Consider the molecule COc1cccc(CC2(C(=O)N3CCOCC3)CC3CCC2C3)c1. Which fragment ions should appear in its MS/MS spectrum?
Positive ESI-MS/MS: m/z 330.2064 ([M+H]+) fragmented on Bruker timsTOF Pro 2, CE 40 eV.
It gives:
# big peaks (over 30%)
121.065 [C8H9O+]
# mid-size peaks (5 to 30%)
79.054 [C6H7+] / 81.070 [C6H9+] / 91.054 [C7H7+] / 135.081 [C9H11O+] / 147.081 [C10H11O+] / 159.081 [C11H11O+] / 173.097 [C12H13O+] / 215.144 [C15H19O+]
# small peaks (up to 5%)
67.054 [C5H7+] / 93.070 [C7H9+] / 107.086 [C8H11+] / 180.103 [C10H14NO2+]
CCS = 174.4
